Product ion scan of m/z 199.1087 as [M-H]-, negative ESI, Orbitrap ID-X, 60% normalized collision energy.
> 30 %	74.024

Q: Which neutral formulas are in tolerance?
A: C9H16N2O3 (-0.6 ppm)
Q: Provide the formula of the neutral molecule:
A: C9H16N2O3
Q: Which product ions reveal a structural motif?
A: 74.024 = glycinate
Q: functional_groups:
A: carboxylic acid; urea
Q: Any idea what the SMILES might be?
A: O=C(O)CNC(=O)NC1CCCCC1
Q: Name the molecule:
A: N-[(CYCLOHEXYLAMINO)CARBONYL]GLYCINE
